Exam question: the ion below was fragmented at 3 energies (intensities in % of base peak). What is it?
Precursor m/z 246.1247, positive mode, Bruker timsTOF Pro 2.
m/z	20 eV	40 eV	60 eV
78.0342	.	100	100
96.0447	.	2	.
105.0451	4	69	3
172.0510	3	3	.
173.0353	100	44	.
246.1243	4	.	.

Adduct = [M+H]+
Formula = C13H15N3O2
Smiles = c1cccn2c(=O)c(C(=O)NC(C)CC)cnc12
Name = N-(butan-2-yl)-4-oxo-4H-pyrido[1,2-a]pyrimidine-3-carboxamide
